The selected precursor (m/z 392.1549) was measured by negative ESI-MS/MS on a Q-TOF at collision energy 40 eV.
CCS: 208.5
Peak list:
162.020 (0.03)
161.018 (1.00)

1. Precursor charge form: [M-H]-
2. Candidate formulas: C21H23N5OS (-0.4 ppm), C12H26ClF2N5O5 (+7.9 ppm), C24H27NS2 (+9.4 ppm); 105 CHNOPSFCl formulas within 10 ppm
3. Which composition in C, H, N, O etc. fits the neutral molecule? C21H23N5OS
4. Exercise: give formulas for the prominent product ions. 161.018 C8H5N2S-
5. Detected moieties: amide, tertiary amine, aniline nitrogen, benzene ring, pyridine, piperazine, thiazole
6. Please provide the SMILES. CCN1CCN(c2cccc(NC(=O)c3cnc(-c4ccncc4)s3)c2)CC1
